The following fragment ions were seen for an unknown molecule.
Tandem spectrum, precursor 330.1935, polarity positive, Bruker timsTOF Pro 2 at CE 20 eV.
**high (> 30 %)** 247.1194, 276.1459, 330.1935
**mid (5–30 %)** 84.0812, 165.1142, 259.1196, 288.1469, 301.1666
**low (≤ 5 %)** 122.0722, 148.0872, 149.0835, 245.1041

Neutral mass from [M+H]+: 330.1935 - 1.0073 = 329.1862 Da.
Candidates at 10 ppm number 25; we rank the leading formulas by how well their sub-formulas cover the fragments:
C17H23N5O2 +3.2 ppm, 99%
C17H31NOS2 +4.6 ppm, 88%
C14H27ClF3N3 +5.1 ppm, 87%
C9H27N7O4S +5.2 ppm, 79%
C9H25ClFN9O +2.3 ppm, 56%
The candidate C17H23N5O2 wins on explained fragment intensity; error +3.2 ppm, RDBE 9.
So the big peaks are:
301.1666 C16H21N4O2+, loss of CH3N
288.1469 C14H18N5O2+, loss of C3H6
276.1459 C13H18N5O2+, loss of C4H6
259.1196 C13H15N4O2+, loss of C4H9N
247.1194 C12H15N4O2+, loss of C5H9N
165.1142 C8H13N4+, loss of C9H11NO2
148.0872 C8H10N3+, loss of C9H14N2O2
84.0812 C5H10N+, loss of C12H14N4O2
Substructure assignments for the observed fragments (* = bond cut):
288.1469 *CN1CC(C(=O)N2CCN(c3ncccn3)CC2)CC1=O
276.1459 *N1CC(C(=O)N2CCN(c3ncccn3)CC2)CC1=O
259.1196 *CC(CC(*)=O)C(=O)N1CCN(c2ncccn2)CC1
247.1194 *C(=O)CC(*)C(=O)N1CCN(c2ncccn2)CC1
It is 1-(cyclopropylmethyl)-4-[4-(pyrimidin-2-yl)piperazine-1-carbonyl]pyrrolidin-2-one, C17H23N5O2; SMILES string O=C1CC(C(=O)N2CCN(c3ncccn3)CC2)CN1CC1CC1.
Note: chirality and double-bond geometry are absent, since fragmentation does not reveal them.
